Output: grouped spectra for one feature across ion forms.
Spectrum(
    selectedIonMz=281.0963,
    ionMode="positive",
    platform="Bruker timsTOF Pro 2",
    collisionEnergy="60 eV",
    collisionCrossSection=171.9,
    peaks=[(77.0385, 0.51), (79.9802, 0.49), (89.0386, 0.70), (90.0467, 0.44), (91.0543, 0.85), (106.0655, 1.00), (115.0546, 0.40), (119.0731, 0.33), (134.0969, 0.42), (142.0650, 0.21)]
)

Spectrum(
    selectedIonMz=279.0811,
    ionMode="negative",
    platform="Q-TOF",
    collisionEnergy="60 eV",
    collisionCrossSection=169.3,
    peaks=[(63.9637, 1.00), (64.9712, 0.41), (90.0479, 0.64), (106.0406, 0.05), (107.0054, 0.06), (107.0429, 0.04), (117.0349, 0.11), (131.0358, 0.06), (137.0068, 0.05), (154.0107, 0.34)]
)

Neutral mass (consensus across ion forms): 280.0890 from 281.0963 as [M+H]+, 280.0884 from 279.0811 as [M-H]-
{"formula": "C13H16N2O3S", "fragments": "from the [M+H]+ precursor, 106.0655 C7H8N+, 91.0543 C7H7+, 89.0386 C7H5+, 79.9802 H2NO2S+, 77.0385 C6H5+", "smiles": "c1(S(=O)(=O)NCC)ccc(CC(=O)NCC#C)cc1"}
